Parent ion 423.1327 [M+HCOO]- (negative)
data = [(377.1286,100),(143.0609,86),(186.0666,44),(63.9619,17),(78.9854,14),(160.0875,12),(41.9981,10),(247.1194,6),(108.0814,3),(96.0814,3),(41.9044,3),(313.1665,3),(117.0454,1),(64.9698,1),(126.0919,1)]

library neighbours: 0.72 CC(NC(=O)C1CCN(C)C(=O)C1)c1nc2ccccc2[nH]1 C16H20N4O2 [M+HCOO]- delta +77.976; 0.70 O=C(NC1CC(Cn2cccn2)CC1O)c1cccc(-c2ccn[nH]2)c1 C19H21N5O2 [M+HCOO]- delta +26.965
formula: C17H22N4O4S
diagnostic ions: 41.9981 = cyanate
rdbe: 9
smiles: CC(NC(=O)N1CCOC2(CCS(=O)(=O)C2)C1)c1nc2ccccc2[nH]1
instrument: Orbitrap ID-X
collision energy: NCE 15/20/60 merged
